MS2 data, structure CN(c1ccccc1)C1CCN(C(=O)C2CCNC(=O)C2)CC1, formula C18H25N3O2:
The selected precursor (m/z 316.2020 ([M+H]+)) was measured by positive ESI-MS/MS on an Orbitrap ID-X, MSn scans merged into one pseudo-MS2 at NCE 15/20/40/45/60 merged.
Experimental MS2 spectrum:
55.054|14 [C4H7+] / 56.049|8 [C3H6N+] / 84.081|30 [C5H10N+] / 98.060|10 [C5H8NO+] / 109.076|12 [C6H9N2+] / 126.055|10 [C6H8NO2+] / 155.081|14 [C7H11N2O2+] / 316.202|100 [C18H26N3O2+]
